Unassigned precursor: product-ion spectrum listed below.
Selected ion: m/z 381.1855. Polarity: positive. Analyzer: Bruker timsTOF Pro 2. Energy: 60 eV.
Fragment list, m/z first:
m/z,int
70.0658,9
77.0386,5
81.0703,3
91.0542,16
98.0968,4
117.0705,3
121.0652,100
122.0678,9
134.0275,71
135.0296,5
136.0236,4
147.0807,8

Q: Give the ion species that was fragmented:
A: [M+H]+
Q: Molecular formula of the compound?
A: C19H28N2O4S
Q: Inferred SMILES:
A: COc1ccc(C2CCCCCN2C(=O)CCN2CCCS2(=O)=O)cc1
